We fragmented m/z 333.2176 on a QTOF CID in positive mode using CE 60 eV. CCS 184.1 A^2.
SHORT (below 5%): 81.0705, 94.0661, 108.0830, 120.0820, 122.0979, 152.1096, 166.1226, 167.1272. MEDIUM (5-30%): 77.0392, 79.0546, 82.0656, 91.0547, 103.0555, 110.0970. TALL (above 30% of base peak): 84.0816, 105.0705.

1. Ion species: [M+H]+
2. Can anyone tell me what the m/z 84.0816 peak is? C5H10N+
3. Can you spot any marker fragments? 91.0547 = benzyl/tropylium, 77.0392 = phenyl
4. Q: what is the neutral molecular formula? C19H28N2O3
5. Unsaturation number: 7
6. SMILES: Cc1ccc(CNC(=O)CN2CCCC2C2COCCC2O)cc1
